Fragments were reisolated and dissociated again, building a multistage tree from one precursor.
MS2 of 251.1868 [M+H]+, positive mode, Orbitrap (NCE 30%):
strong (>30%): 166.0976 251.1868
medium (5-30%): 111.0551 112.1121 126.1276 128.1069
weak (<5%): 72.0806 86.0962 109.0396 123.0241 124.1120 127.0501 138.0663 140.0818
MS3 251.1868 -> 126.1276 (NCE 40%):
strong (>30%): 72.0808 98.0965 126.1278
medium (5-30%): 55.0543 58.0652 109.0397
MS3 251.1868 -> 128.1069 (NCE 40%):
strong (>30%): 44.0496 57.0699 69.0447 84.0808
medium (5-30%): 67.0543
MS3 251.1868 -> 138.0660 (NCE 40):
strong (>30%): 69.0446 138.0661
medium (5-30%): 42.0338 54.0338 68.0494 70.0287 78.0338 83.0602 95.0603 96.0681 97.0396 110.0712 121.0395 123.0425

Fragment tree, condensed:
C13H23N4O+ -(C7H15N)-> C6H8N3O+
What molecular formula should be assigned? C13H22N4O
Structure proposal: Cc1nn(CC)c(C)c1NC(=O)N(CC)C1CC1
